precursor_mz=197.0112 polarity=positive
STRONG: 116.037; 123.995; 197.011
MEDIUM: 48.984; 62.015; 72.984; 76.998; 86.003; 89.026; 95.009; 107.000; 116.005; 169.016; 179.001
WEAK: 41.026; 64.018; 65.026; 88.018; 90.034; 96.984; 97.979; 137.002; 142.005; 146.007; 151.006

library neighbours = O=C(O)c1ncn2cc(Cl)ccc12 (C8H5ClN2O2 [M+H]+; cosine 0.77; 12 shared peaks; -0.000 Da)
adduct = [M+H]+
formula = C8H5ClN2O2
smiles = O=C(O)c1cc2c(Cl)cccn2n1
name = 4-Chloropyrazolo[1,5-a]pyridine-2-carboxylic acid
instrument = Orbitrap ID-X, MSn scans merged into one pseudo-MS2
collision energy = merged NCE 20/40/60
